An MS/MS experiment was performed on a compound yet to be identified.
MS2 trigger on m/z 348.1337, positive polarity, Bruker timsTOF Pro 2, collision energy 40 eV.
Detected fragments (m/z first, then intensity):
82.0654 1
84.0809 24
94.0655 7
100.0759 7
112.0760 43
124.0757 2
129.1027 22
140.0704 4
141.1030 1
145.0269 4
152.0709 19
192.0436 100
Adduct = [M+H]+
Neutral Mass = 347.1257
Formula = C15H17F4N3O2
Smiles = NC(=O)C1CCCN(C(=O)CNc2cc(C(F)(F)F)ccc2F)C1
Name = 1-(2-{[2-fluoro-5-(trifluoromethyl)phenyl]amino}acetyl)piperidine-3-carboxamide
